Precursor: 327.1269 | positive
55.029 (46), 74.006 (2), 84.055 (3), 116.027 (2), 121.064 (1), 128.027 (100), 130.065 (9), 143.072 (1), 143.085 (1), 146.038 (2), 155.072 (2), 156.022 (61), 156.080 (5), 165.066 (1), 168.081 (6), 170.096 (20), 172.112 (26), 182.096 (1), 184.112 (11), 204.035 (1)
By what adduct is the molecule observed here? [M+H]+. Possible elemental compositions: C13H23FO6S (-1.0 ppm), C17H18N4OS (-1.6 ppm), C12H21F2N2O4P (-3.3 ppm); 24 CHNOPSFCl formulas within 5 ppm. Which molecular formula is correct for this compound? C17H18N4OS. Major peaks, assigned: 184.112 C13H14N+; 172.112 C12H14N+; 170.096 C12H12N+; 168.081 C12H10N+; 156.080 C11H10N+; 156.022 C5H6N3OS+; 130.065 C9H8N+; 128.027 C4H6N3S+. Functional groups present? thioether, benzene ring, indole. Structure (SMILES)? Cn1cnnc1SCC(=O)n1c2c(c3ccccc31)CCCC2. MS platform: Orbitrap ID-X. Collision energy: NCE 60%.
